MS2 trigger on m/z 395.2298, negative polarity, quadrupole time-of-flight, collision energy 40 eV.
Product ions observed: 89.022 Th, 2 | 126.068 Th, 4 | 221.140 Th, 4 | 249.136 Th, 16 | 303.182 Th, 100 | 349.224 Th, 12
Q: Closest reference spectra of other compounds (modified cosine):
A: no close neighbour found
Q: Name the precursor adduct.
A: [M+HCOO]-
Q: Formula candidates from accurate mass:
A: C18H30N4O3 (-0.6 ppm), C12H31N8O2P (+2.4 ppm), C18H33ClF2N2 (+4.5 ppm), C17H35ClN2O3 (-5.8 ppm), C14H34N6S2 (+8.5 ppm); 19 CHNOPSFCl formulas within 10 ppm
Q: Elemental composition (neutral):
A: C18H30N4O3
Q: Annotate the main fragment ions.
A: 349.224 C18H29N4O3-; 303.182 C16H23N4O2-; 249.136 C12H17N4O2-; 221.140 C11H17N4O-; 126.068 C5H8N3O-
Q: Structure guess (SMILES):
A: CCOC1CC(C(=O)NC2CCCCC2Cc2nn(C)c(=O)n2C)C1
